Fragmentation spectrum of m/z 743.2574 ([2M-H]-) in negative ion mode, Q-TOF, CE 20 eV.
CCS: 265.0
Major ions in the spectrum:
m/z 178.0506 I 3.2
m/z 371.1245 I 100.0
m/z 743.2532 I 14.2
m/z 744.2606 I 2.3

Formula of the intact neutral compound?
C19H20N2O6
Q: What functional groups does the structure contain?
carboxylic acid, amide, lactam, methoxy, benzene ring, furan
Give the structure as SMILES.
COc1ccc(C)cc1N1CC(C(=O)NCc2ccc(C(=O)O)o2)CC1=O
Substance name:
5-({[1-(2-methoxy-5-methylphenyl)-5-oxopyrrolidin-3-yl]formamido}methyl)furan-2-carboxylic acid
